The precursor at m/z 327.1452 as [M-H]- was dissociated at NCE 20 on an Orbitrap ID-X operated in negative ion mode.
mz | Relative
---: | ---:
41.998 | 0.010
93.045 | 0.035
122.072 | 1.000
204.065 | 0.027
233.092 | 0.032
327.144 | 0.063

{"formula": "C17H20N4O3", "name": "ETHYL 2-[4-({1H,4H,5H,6H,7H-IMIDAZO[4,5-C]PYRIDINE-5-CARBONYL}AMINO)PHENYL]ACETATE", "smiles": "CCOC(=O)Cc1ccc(NC(=O)N2CCc3nc[nH]c3C2)cc1"}
